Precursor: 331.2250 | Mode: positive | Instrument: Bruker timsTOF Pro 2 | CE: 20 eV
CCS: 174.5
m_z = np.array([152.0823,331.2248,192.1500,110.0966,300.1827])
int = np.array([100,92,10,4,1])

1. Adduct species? [M+H]+
2. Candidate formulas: C17H26N6O (+2.8 ppm), C11H28F2N6O3 (-4.2 ppm), C12H26F4N6 (+6.7 ppm); 17 CHNOPSFCl formulas within 10 ppm
3. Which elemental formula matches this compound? C17H26N6O
4. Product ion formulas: 192.1500 C11H18N3+; 152.0823 C7H10N3O+; 110.0966 C7H12N+
5. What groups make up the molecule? methoxy; tertiary amine; piperidine; pyrazole; pyrimidine
6. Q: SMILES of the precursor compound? COc1ccnc(N(C)CC2CCCN(C)C2c2ccnn2C)n1
